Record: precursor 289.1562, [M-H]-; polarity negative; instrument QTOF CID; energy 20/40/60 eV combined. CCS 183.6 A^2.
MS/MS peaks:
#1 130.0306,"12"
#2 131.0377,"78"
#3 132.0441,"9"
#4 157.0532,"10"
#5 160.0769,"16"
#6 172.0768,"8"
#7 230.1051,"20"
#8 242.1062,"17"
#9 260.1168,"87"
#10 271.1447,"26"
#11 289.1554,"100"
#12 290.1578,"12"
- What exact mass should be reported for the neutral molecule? 290.1630
- Which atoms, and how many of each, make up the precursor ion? C16H21N2O3-
- What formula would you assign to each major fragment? 271.1447 C16H19N2O2-; 260.1168 C14H16N2O3-; 242.1062 C14H14N2O2-; 230.1051 C13H14N2O2-; 131.0377 C8H5NO-
- Which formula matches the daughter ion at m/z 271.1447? C16H19N2O2-
- Neutral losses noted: H2O (water) to 271.1447
- What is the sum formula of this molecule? C16H22N2O3
- RDB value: 7
- Structural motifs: amide, alcohol, benzene ring, indole
- Please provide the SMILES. CCCN(CCO)C(=O)c1cc2ccc(OCC)cc2[nH]1
